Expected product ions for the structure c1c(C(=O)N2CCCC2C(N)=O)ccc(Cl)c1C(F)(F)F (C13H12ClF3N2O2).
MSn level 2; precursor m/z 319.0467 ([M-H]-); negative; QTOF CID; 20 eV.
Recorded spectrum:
S (30-100%): 236.028,276.041,279.035 | M (5-30%): 139.051,178.988,221.993,240.064,243.058,256.035,273.006,299.041,301.035,319.047 | W (0-5%): 252.024,302.022
